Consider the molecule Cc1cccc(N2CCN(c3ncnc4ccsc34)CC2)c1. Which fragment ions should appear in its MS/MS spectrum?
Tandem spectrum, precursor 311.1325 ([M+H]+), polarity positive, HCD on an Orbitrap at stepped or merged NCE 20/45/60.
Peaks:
311.1324|100
204.0590|5
178.0433|47
175.1229|3
160.1120|2
151.0324|31
137.0168|18
134.0964|4
120.0807|2
119.0729|3
118.0651|3
